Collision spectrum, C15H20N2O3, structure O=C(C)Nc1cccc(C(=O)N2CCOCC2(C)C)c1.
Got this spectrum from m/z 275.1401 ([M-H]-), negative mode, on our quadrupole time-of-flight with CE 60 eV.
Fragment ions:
mzs <- c(90.035, 91.043, 92.051, 117.045, 118.030, 133.053, 134.062, 136.041)
intensities <- c(56, 16, 100, 14, 26, 54, 25, 9)
ann <- c("C6H4N-", "C6H5N-", "C6H6N-", "C7H5N2-", "C7H4NO-", "C8H7NO-", "C8H8NO-", NA)
CCS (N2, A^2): 167.1
